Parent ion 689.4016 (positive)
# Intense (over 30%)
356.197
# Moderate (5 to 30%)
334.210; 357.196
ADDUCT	[2M+Na]+
FORMULA	C18H27N3O3
RDBE	7
INSTRUMENT	Bruker timsTOF Pro 2
COLLISION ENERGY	60 eV
CCS	263.7
